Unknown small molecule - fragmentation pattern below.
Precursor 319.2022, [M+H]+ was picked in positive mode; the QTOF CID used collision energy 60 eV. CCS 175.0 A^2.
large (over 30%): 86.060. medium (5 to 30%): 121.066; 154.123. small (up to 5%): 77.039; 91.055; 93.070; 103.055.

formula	C18H26N2O3
groups	amide, phenol, tertiary amine, benzene ring, morpholine
smiles	O=C(NCCc1cccc(O)c1)C1COCCN1C1CCCC1
